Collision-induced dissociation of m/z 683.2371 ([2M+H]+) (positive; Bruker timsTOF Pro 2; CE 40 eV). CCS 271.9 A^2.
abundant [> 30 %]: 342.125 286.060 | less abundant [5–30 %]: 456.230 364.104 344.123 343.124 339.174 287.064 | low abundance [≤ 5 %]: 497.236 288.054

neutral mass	341.1142
formula	C15H20ClN3O4
precursor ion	C30H41Cl2N6O8+
fragments	286.060 C11H13ClN3O4+
smiles	CC(C)(C)OC(=O)C12COCC1CN(c1cn[nH]c(=O)c1Cl)C2
